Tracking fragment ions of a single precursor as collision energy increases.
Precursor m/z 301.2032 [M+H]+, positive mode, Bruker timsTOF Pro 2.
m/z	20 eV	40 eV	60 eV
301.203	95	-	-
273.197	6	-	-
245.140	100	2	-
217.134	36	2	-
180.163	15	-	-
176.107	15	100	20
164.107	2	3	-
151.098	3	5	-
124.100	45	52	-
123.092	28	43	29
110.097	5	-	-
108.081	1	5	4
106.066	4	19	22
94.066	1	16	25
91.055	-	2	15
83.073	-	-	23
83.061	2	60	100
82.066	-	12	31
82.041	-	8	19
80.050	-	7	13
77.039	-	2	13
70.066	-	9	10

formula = C17H24N4O
smiles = CC(C)(C)n1cc(CN2CCC(Oc3ccccc3)C2)nn1
